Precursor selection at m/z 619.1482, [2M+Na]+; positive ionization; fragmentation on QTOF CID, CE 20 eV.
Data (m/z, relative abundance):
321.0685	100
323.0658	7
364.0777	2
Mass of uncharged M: 298.0787
Deduce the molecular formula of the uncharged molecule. C13H15FN2O3S
